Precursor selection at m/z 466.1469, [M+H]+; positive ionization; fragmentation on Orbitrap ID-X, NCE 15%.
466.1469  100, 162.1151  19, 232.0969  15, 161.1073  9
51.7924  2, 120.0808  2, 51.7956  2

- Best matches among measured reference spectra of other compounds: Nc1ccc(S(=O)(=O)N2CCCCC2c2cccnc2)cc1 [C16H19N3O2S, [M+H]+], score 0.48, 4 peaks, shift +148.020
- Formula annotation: C21H27N3O5S2
- Assign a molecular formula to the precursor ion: C21H28N3O5S2+
- SMILES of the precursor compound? COc1ccc(N2CCCCS2(=O)=O)cc1S(=O)(=O)N1CCN(c2ccccc2)CC1
- What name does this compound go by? 4-(1,1-dioxido-1,2-thiazinan-2-yl)-2-[(4-phenyl-1-piperazinyl)sulfonyl]phenyl methyl ether
